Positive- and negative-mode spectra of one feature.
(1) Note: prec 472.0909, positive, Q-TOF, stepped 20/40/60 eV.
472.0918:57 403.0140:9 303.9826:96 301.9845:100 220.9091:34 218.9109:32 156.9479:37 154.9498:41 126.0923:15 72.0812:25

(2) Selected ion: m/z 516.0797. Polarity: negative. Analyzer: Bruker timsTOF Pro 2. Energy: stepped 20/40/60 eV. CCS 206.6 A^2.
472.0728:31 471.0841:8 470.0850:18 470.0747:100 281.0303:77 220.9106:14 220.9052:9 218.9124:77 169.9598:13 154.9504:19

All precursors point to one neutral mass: 471.0836 from 472.0909 as [M+H]+, 471.0815 from 516.0797 as [M+HCOO]-.
Predicted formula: C19H26BrN3O4S
What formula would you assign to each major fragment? from the [M+H]+ precursor, 301.9845 C11H13BrNO2S+, 218.9109 C6H4BrO2S+, 154.9498 C6H4Br+, 126.0923 C7H12NO+, 72.0812 C4H10N+
What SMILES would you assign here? O=C(NCCC(=O)N1CCCC1)C1CCCCN1S(=O)(=O)c1ccc(Br)cc1
